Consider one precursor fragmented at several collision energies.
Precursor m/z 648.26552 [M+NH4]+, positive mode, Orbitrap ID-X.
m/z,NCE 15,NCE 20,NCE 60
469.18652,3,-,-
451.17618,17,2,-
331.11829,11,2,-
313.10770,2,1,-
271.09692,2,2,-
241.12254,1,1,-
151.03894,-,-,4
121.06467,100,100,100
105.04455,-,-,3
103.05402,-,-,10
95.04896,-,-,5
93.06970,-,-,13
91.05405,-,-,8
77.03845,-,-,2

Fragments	451.17618 C26H27O7+, 331.11829 C18H19O6+, 121.06467 C8H9O+, 103.05402 C8H7+, 93.06970 C7H9+
Formula	C32H38O13
Smiles	C(=O)(CC1C(C(=O)OCCc2ccc(O)cc2)=COC(OC2OC(CO)C(O)C(O)C2O)C1=CC)OCCc1ccc(O)cc1
